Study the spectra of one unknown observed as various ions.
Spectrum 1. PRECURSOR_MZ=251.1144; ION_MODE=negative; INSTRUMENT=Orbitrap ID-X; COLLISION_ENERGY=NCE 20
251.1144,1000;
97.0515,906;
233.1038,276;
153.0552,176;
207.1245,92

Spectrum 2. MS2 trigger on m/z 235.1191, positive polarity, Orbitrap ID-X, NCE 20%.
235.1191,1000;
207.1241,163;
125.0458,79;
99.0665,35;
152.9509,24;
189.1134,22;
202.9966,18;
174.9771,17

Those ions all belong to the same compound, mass 252.1217 from 251.1144 as [M-H]-; 252.1224 from 235.1191 as [M+H-H2O]+.
Formula	C11H16N4O3
Fragments	from the [M+H-H2O]+ precursor, 207.1241 C10H15N4O+; 125.0458 C4H5N4O+; 99.0665 C3H7N4+
Smiles	Cc1nc(NC(=O)C2CCCC(C(=O)O)C2)n[nH]1
